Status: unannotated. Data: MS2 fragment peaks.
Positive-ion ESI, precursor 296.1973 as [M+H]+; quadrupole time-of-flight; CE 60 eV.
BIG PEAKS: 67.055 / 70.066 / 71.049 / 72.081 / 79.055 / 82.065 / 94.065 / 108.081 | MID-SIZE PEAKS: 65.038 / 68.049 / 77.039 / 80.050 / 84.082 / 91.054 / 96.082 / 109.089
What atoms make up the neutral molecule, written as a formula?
C15H25N3O3
SMILES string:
CC1(C)CN(C(=O)NCC2(CC#N)CC2)CC(CCO)O1
